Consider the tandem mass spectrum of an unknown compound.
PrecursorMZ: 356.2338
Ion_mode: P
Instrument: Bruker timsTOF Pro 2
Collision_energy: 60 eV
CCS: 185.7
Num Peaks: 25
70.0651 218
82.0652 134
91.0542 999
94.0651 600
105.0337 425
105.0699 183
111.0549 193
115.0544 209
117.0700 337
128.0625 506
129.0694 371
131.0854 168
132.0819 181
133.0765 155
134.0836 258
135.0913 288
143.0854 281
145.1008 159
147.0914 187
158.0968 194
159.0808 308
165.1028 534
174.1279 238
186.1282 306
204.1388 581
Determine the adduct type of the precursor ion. [M+H]+
Elemental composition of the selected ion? C21H30N3O2+
Which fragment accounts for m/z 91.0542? C7H7+
Formula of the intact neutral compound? C21H29N3O2
Substructures: alcohol; tertiary amine; benzene ring; piperidine; imidazole
Assigned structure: Cn1ccnc1C1OCCC1CN1CCC(CO)(c2ccccc2)CC1
Proposed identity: (1-{[(2R,3S)-2-(1-methyl-1H-imidazol-2-yl)oxolan-3-yl]methyl}-4-phenylpiperidin-4-yl)methanol
